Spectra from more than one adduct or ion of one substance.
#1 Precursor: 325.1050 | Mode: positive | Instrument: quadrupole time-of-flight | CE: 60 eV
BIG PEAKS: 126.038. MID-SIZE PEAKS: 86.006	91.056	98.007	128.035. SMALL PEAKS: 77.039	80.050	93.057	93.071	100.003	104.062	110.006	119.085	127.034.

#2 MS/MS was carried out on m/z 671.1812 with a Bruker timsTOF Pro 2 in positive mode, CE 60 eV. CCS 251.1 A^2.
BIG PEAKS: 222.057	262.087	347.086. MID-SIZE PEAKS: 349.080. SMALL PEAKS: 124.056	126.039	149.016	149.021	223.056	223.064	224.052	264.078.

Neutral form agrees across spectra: 324.0977 from 325.1050 as [M+H]+; 324.0960 from 671.1812 as [2M+Na]+.
{"formula": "C15H20N2O2S2", "fragments": "from the [2M+Na]+ precursor, 347.086 C15H20N2NaO2S2+; 262.087 C12H17NNaO2S+; 222.057 C9H13NNaO2S+", "smiles": "Cc1cc(C)c(S(=O)(=O)NC(C)(C)c2nccs2)c(C)c1"}
